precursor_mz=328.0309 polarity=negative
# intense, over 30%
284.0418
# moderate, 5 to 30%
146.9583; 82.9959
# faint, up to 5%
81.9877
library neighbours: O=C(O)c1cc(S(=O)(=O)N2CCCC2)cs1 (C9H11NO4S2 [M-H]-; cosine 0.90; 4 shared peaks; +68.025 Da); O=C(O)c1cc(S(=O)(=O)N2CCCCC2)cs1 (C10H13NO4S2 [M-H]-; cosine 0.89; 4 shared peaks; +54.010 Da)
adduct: [M-H]-
neutral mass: 329.0392
formula: C13H15NO5S2
fragments: 284.0418 C12H14NO3S2-; 146.9583 C4H3O2S2-; 82.9959 C4H3S-
neutral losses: CO2 (carbon dioxide) to 284.0418
name: 4-{[(furan-2-yl)methyl](propan-2-yl)sulfamoyl}thiophene-2-carboxylic acid
smiles: CC(C)N(Cc1ccco1)S(=O)(=O)c1csc(C(=O)O)c1
instrument: Bruker timsTOF Pro 2
collision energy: stepped 20/40/60 eV
ccs: 198.6
